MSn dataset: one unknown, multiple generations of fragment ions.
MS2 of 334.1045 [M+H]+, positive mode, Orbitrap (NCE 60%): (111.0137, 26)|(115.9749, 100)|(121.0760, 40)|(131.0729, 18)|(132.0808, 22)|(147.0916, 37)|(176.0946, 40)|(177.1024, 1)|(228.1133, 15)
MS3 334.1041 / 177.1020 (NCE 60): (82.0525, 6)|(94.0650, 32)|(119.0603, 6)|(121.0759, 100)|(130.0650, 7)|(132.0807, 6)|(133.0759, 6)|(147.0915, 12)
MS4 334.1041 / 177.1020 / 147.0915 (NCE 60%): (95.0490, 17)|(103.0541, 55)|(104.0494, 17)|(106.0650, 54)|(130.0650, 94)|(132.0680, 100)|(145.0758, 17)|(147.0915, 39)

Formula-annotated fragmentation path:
C16H20N3OS2+, minus C6H7NS2 gives C10H13N2O+, minus CH2O gives C9H11N2+
Which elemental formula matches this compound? C16H19N3OS2. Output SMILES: CSCc1cnc(CNc2ccc3c(c2)CCCC(=O)N3)s1.
